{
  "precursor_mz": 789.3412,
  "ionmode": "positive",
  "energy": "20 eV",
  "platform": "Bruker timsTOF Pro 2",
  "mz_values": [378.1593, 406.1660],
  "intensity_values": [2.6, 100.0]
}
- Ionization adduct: [2M+Na]+
- Enter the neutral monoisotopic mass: 383.1758
- Composition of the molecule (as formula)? C20H22FN5O2
- Structure, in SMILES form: COCc1cc(F)ccc1NC(=O)C(C(C)C)n1nnc(-c2ccccc2)n1
